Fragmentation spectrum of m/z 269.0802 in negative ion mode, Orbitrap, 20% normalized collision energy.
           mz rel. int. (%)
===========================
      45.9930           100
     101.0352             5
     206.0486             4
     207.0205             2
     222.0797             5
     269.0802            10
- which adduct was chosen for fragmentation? [M-H]-
- Formula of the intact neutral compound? C11H15ClN4O2
- Main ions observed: 222.0797 C11H13ClN3-; 101.0352 C3H5N2O2-; 45.9930 NO2-
- Groups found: nitro; pyridine; aryl chloride
- Identify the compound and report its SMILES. CCN(Cc1ccc(Cl)nc1)C(=C[N+](=O)[O-])NC
- Record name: Nitenpyram
